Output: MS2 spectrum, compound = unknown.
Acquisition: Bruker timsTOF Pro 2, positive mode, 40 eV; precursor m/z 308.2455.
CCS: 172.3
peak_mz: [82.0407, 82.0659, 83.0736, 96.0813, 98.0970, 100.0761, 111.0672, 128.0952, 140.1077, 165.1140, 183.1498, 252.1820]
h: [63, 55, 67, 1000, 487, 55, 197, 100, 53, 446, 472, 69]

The [M+H]+ assignment implies a neutral mass of 308.2455 - 1.0073 = 307.2382 Da.
Against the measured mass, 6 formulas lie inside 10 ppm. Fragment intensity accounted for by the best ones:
C13H30FN5O2 -0.4 ppm, 32%
C14H34N3O2P -2.1 ppm, 46%
C16H29N5O +3.3 ppm, 100%
Fragment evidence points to C16H29N5O; deviation +3.3 ppm, 5 rings plus double bonds.
Peak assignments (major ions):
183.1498 C10H19N2O+, loss of C6H11N3
165.1140 C8H13N4+, loss of C8H17NO
111.0672 C4H7N4+, loss of C12H23NO
98.0970 C6H12N+, loss of C10H18N4O
96.0813 C6H10N+, loss of C10H20N4O
This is 4-{1-[(1-tert-butyl-1H-1,2,4-triazol-5-yl)methyl]-4-methylpyrrolidin-3-yl}morpholine (C16H29N5O): CC1CN(Cc2ncnn2C(C)(C)C)CC1N1CCOCC1
